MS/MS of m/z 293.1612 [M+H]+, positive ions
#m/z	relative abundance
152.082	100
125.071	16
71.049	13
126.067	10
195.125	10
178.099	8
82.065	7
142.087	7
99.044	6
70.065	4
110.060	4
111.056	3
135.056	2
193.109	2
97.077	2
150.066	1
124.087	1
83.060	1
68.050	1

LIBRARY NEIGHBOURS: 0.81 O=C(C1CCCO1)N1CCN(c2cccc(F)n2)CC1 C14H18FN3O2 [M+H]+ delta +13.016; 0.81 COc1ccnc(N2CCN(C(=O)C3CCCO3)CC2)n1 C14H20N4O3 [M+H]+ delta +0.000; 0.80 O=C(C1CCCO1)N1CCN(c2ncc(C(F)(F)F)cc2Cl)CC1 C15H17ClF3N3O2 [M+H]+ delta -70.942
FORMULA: C14H20N4O3
FRAGMENTS: 152.082 C7H10N3O+; 125.071 C6H9N2O+; 71.049 C4H7O+
RDBE: 7
SMILES: COC1CC1C(=O)N1CCN(c2nccn(C)c2=O)CC1
INSTRUMENT: Bruker timsTOF Pro 2
COLLISION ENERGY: 40 eV
CCS: 168.5
